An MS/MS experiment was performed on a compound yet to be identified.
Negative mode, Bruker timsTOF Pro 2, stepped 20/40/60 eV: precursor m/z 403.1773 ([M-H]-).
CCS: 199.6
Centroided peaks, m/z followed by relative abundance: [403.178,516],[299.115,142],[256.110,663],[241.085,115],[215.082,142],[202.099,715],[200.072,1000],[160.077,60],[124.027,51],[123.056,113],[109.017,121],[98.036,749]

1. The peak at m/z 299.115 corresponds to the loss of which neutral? C8H8
2. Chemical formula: C23H24N4O3
3. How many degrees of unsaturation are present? 14
4. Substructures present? amide, lactam, benzene ring
5. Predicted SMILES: O=C(Cc1noc(C2CC(=O)N(Cc3ccccc3)C2)n1)NCCc1ccccc1
6. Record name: 2-[5-(1-benzyl-5-oxopyrrolidin-3-yl)-1,2,4-oxadiazol-3-yl]-N-(2-phenylethyl)acetamide
